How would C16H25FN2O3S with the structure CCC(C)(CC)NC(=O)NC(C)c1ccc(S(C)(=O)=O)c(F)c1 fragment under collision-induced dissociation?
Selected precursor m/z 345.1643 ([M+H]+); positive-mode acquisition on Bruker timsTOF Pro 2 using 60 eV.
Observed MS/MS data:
m/z (Th);rel. int.;assignment
139.0557;1000;
91.0546;633;C7H7+
109.0451;511;C7H6F+
111.0606;244;
119.0499;137;
122.0531;129;C8H7F+
121.0451;77;C8H6F+
95.0293;64;C6H4F+
96.0370;59;C6H5F+
101.0390;58;C8H5+
83.0298;23;
